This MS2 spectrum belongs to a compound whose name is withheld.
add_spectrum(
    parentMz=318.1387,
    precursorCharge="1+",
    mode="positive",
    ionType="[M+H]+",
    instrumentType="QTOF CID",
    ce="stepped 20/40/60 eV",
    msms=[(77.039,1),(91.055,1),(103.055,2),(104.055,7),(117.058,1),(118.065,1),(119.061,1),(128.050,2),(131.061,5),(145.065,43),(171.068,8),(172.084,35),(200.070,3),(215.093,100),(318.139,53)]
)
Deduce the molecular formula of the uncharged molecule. C15H19N5OS. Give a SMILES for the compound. CC(NC(=O)N1CCSCC1)c1ccc(-n2cncn2)cc1.
